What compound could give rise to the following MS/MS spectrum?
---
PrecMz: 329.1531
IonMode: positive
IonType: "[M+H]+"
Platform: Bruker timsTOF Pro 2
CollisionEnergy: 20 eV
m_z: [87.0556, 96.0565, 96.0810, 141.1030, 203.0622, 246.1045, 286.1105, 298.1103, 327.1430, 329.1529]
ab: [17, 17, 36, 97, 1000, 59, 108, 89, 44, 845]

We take [M+H]+, so the intact neutral weighs 329.1531 - 1.0073 = 328.1458 Da.
Elemental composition C16H17FN6O (+3.2 ppm, RDBE 11), picked from 50 formulas within 10 ppm.
Annotated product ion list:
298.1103 C15H13FN5O+, loss of methylamine (CH5N)
246.1045 C13H13FN3O+, loss of C3H5N3
203.0622 C11H8FN2O+, loss of C5H10N4
Suggested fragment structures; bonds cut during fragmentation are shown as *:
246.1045 *CN(C)C(=O)c1cc(C)n(-c2ccc(F)cc2)n1
203.0622 *C(=O)c1cc(C)n(-c2ccc(F)cc2)n1
Result: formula C16H17FN6O, SMILES Cc1cc(C(=O)N(C)Cc2nncn2C)nn1-c1ccc(F)cc1
Remember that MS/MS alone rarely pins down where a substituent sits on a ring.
